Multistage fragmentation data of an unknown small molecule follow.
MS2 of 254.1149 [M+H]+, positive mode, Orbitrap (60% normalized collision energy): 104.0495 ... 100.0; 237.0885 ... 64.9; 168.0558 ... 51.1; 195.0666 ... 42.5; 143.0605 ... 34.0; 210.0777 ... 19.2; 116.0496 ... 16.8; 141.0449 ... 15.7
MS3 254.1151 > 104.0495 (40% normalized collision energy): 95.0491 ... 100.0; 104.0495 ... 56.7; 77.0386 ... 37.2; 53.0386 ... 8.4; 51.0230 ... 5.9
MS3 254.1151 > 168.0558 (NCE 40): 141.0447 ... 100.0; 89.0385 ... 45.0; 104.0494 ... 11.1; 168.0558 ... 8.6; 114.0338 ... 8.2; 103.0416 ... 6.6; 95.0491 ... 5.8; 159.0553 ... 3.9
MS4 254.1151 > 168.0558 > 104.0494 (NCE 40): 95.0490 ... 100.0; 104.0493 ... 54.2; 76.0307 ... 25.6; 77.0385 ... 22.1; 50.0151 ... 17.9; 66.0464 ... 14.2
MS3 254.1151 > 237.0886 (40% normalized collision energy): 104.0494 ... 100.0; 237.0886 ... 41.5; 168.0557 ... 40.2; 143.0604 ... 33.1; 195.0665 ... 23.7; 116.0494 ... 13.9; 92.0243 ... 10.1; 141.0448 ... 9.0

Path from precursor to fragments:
C12H12N7+ -(H3N)-> C12H9N6+
{"formula": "C12H11N7", "class": "Organoheterocyclic compounds > Pteridines and derivatives", "name": "triamterene", "smiles": "Nc1nc(N)c2nc(-c3ccccc3)c(N)nc2n1"}
